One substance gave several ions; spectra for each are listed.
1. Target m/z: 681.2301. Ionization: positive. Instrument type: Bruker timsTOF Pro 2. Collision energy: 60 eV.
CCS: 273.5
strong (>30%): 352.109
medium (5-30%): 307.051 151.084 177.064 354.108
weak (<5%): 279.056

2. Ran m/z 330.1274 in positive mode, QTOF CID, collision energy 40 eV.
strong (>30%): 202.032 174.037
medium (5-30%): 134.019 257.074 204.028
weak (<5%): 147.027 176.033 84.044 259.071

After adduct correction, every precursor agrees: 329.1204 from 681.2301 as [2M+Na]+, 329.1201 from 330.1274 as [M+H]+.
formula	C17H19N3O2S
fragments	from the [2M+Na]+ precursor, 352.109 C17H19N3NaO2S+; 307.051 C15H12N2NaO2S+; 279.056 C14H12N2NaOS+; 177.064 C7H10N2NaO2+; 151.084 C6H12N2NaO+
smiles	CN(C)C(=O)C1(NC(=O)Cc2nc(-c3ccccc3)cs2)CC1
